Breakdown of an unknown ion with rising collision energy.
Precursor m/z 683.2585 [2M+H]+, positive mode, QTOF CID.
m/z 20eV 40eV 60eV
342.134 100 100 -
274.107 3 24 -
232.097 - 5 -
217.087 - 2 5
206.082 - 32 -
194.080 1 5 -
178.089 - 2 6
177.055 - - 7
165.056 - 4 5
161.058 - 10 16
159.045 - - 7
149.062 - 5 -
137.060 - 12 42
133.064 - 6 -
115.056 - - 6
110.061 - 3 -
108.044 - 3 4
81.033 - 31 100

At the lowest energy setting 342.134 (C19H20NO5+) is the base peak; at the highest, 81.033 (C5H5O+) is.
{"fragments": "342.134 C19H20NO5+, 206.082 C11H12NO3+, 137.060 C8H9O2+, 81.033 C5H5O+", "formula": "C19H19NO5", "smiles": "COc1ccc(OCC(=O)N(Cc2ccco2)Cc2ccco2)cc1", "name": "N,N-bis[(furan-2-yl)methyl]-2-(4-methoxyphenoxy)acetamide"}
